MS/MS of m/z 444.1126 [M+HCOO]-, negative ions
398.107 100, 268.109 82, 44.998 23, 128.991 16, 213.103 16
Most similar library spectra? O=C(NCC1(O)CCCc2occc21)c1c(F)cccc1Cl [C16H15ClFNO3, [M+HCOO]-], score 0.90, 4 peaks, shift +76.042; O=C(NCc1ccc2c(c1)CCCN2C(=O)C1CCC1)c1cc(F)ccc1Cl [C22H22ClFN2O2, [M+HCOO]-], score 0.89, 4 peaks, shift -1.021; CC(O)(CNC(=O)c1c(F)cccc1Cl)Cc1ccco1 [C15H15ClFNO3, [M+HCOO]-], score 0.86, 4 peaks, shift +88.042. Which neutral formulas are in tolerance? C20H19FN3O3P (-1.0 ppm), C24H18ClN3O (+1.4 ppm), C21H19ClFN3O2 (-1.5 ppm), C22H22FNOS2 (+4.3 ppm); 75 CHNOPSFCl formulas within 5 ppm. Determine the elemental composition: C21H19ClFN3O2. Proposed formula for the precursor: C22H20ClFN3O4-. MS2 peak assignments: 398.107 C21H18ClFN3O2-, 268.109 C15H14N3O2-, 213.103 C13H13N2O-, 128.991 C6H3ClF-. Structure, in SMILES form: O=C(NCc1nn(C2CCCC2)c(=O)c2ccccc12)c1c(F)cccc1Cl. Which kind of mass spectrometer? Orbitrap ID-X. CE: NCE 15.
